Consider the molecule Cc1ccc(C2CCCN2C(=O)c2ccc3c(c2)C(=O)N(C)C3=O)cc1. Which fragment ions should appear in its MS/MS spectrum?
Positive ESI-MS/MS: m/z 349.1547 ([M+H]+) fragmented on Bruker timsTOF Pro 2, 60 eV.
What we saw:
mass  I
74.015  3.1
75.023  17.2
77.039  4.2
79.054  5.1
91.054  9.5
103.018  100.0
105.070  43.0
115.055  14.7
117.070  10.1
127.055  2.6
128.063  8.6
129.070  15.7
130.078  23.5
143.086  3.3
145.102  6.5
160.040  17.1
188.036  18.0
CCS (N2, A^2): 179.7
